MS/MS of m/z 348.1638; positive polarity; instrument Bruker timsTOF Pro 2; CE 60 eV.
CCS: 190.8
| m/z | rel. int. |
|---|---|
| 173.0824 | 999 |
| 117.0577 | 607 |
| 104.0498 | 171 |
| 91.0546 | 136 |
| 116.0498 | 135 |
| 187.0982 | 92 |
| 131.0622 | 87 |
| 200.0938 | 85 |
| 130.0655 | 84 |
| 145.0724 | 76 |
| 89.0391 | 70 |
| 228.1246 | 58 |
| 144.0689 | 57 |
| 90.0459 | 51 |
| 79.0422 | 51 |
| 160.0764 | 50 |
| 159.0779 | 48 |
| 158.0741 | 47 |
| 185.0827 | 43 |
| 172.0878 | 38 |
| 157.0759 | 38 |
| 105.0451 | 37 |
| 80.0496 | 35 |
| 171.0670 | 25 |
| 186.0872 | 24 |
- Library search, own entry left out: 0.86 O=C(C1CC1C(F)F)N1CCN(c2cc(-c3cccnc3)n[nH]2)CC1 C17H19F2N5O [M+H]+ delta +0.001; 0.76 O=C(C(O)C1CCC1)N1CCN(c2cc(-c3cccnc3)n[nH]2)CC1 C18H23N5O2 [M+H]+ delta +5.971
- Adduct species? [M+H]+
- Candidate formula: C17H19F2N5O
- Degrees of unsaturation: 10
- Output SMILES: C(=O)(N1CCN(c2cc(-c3cccnc3)[nH]n2)CC1)C(F)(F)CC=C
